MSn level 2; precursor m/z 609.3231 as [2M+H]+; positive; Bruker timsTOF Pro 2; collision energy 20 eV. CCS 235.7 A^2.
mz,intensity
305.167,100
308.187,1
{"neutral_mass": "304.1587", "formula": "C17H21FN2O2", "rdbe": "8"}
